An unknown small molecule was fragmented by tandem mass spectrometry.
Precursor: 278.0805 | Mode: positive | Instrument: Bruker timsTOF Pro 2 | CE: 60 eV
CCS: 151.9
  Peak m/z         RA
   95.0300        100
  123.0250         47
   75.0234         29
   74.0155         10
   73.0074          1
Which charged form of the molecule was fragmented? [M+H]+
Proposed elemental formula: C12H11F4NO2
Report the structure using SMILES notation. O=C(c1ccccc1F)N1CCC(O)(C(F)(F)F)C1
Q: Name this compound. 1-(2-fluorobenzoyl)-3-(trifluoromethyl)pyrrolidin-3-ol
